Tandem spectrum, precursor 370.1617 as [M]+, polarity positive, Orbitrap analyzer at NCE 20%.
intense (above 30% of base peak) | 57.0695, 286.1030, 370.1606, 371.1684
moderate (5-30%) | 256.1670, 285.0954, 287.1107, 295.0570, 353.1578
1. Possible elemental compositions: C12H27FN6O2S2 (+0.4 ppm), C14H31ClN4OS2 (-1.4 ppm), C17H21F3N4O2 (+1.6 ppm), C14H23ClN8O2 (-2.7 ppm), C16H26ClF3N2O2 (-3.4 ppm); 40 CHNOPSFCl formulas within 5 ppm
2. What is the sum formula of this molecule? C17H21F3N4O2
3. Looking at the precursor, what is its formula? C17H21F3N4O2+
4. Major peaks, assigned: 353.1578 C17H20F3N4O+, 295.0570 C13H8F3N3O2+, 287.1107 C15H13F2N4+, 285.0954 C12H12F3N4O+, 256.1670 C15H20N4+, 57.0695 C4H9+
5. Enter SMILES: CN(C)c1ccc(NC(=O)C(C)(C)C)c(Cc2nnc(C(F)(F)F)o2)c1
